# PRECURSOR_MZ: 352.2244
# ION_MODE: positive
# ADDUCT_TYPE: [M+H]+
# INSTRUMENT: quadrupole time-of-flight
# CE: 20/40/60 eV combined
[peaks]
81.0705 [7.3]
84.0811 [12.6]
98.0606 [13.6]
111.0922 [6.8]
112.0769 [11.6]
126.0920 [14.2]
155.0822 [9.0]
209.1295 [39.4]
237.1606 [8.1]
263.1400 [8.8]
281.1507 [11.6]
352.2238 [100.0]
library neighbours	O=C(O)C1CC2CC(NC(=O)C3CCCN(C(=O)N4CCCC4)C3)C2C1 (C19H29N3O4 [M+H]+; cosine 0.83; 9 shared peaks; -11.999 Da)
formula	C18H29N3O4
smiles	O=C(O)C1CCC(NC(=O)C2CCCN(C(=O)N3CCCC3)C2)CC1
